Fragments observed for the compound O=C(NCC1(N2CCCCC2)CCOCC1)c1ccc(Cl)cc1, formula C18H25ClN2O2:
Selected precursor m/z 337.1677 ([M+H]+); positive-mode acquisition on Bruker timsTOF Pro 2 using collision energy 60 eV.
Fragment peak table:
Tall (over 30%) | 86.0965; 111.0000; 138.9951
Medium (5 to 30%) | 75.0229; 97.0654
Short (up to 5%) | 69.0700; 74.0151; 77.0388; 79.0541
Ion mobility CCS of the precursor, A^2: 181.4
